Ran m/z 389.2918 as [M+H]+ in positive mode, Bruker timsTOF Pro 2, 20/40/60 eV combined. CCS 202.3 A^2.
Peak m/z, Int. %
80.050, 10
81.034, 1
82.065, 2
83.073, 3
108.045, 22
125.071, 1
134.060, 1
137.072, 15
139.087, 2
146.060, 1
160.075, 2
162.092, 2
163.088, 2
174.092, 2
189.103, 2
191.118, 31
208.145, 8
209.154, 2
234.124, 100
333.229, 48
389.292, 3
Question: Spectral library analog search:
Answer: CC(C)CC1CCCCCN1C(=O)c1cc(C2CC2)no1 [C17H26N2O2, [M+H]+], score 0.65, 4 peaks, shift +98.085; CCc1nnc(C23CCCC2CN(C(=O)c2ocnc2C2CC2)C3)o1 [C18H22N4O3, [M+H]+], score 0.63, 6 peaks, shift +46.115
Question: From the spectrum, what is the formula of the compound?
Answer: C22H36N4O2
Question: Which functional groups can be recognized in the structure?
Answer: tertiary amine; urea; pyridine; piperidine
Question: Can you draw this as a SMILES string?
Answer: CC(C)(C)Oc1cccc(CN2CCC(NC(=O)NC3CCCCC3)CC2)n1
